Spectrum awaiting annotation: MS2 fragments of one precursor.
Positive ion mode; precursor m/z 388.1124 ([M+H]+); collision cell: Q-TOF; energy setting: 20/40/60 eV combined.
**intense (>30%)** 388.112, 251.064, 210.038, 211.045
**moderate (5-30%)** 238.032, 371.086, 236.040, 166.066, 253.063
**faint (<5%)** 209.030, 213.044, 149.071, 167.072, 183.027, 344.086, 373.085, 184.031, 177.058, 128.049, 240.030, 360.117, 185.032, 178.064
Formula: C22H17N3O2S
Smiles: CN(C(=O)c1cc(-c2cccs2)nc2ccccc12)c1ccc(C(N)=O)cc1
